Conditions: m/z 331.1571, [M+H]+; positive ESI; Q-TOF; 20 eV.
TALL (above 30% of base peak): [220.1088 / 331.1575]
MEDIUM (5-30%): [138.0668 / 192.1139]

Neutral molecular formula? C17H19FN4O2. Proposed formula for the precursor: C17H20FN4O2+. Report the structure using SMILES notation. COc1nccnc1N1CCC(C(=O)Nc2cccc(F)c2)CC1. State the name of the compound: N-(3-fluorophenyl)-1-(3-methoxypyrazin-2-yl)piperidine-4-carboxamide.
